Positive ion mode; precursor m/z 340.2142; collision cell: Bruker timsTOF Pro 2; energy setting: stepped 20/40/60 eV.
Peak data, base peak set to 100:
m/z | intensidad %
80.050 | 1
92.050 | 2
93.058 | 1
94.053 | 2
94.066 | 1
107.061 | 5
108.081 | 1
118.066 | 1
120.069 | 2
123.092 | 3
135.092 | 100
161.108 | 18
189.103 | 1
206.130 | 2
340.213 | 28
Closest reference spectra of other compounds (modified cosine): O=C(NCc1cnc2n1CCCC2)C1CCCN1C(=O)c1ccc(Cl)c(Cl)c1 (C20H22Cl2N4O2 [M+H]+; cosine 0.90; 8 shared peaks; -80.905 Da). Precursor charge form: [M+H]+. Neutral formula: C19H25N5O. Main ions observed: 161.108 C10H13N2+, 135.092 C8H11N2+, 107.061 C6H7N2+. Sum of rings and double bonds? 10. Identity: N-({5H,6H,7H,8H-imidazo[1,2-a]pyridin-3-yl}methyl)-1-[(pyridin-2-yl)methyl]pyrrolidine-2-carboxamide. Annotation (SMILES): O=C(NCc1cnc2n1CCCC2)C1CCCN1Cc1ccccn1.
